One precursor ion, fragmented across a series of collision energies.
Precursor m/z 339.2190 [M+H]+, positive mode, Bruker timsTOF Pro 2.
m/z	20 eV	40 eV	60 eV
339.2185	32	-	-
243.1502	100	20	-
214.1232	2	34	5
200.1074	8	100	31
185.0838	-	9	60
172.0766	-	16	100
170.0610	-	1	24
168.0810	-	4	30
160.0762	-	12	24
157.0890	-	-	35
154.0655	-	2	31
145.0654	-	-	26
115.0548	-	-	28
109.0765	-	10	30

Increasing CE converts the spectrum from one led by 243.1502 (C15H19N2O+) to one led by 172.0766 (C11H10NO+).
fragments: 243.1502 C15H19N2O+, 214.1232 C14H16NO+, 200.1074 C13H14NO+, 172.0766 C11H10NO+, 170.0610 C11H8NO+, 168.0810 C12H10N+, 160.0762 C10H10NO+, 157.0890 C11H11N+
formula: C20H26N4O
smiles: COc1ccc2[nH]cc(C3CCN(CCc4ccnn4C)CC3)c2c1
